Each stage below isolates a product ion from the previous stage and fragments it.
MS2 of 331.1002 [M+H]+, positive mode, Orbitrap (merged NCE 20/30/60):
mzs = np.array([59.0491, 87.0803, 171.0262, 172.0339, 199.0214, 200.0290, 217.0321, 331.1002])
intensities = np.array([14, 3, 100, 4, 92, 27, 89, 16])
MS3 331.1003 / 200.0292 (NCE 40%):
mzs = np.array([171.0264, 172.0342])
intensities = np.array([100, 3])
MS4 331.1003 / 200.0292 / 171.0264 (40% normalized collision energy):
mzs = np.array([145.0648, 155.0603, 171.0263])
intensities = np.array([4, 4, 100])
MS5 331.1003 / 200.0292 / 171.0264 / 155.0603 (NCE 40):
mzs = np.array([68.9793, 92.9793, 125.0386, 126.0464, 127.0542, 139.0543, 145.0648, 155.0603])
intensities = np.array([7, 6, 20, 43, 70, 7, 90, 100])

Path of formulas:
C18H19O4S+, minus C6H11O3 gives C12H8OS+, minus CHO gives C11H7S+
formula	C18H18O4S
smiles	CCOC(=O)C(C)(C)Oc1cccc2c3ccccc3[s+]([O-])c12
name	ethyl 2-methyl-2-[(5-oxidodibenzo[b,d]thien-4-yl)oxy]propanoate
